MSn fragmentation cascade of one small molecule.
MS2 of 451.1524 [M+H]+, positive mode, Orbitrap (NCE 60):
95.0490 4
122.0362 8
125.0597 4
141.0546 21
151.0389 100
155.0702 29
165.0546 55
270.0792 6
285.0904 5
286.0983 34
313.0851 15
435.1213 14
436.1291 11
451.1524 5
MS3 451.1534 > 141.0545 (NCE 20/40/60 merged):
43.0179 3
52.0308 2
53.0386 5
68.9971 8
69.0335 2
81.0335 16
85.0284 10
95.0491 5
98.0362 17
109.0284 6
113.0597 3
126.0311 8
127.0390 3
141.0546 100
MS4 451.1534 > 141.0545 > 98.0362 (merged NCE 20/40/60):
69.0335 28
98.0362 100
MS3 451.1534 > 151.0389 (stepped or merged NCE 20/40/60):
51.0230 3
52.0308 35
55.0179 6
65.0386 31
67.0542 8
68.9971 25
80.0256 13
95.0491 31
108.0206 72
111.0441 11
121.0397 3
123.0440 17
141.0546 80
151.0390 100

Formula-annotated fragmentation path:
C24H24ClN4O3+ -(C16H17ClN4)-> C8H7O3+
{"formula": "C24H23ClN4O3", "smiles": "COc1cc(OC)cc(C(=O)Nc2ccc(Cl)c(-c3nc4ccc(N(C)C)cc4[nH]3)c2)c1", "name": "HhAntag"}
